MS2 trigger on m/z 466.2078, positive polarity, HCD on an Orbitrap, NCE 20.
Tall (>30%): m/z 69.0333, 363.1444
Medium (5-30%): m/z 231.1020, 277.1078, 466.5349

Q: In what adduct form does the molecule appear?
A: [M+NH4]+
Q: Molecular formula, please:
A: C23H28O9
Q: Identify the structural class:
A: Lipids and lipid-like molecules > Prenol lipids > Terpene lactones
Q: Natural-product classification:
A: Terpenoids > Sesquiterpenoids
Q: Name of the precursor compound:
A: 2,3-Epoxyjuanislamin
Q: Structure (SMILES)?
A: C=C(C)C(=O)OC1C2C(=C)C(=O)OC2CC(C)C2OC2C(=O)C(C)(O)C1OC(=O)C(=C)C
Q: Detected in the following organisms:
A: Calea urticifolia
